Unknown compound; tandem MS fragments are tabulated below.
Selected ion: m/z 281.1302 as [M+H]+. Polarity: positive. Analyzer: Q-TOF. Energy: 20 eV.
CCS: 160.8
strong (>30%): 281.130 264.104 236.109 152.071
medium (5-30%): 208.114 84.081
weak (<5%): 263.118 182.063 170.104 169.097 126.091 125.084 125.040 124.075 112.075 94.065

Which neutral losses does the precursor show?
H3N (ammonia) to 264.104; CH3NO (formamide (or NH3 + CO)) to 236.109
Which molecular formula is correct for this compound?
C14H17FN2O3
Compound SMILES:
NC(=O)C1CCCN(C(=O)COc2ccccc2F)C1
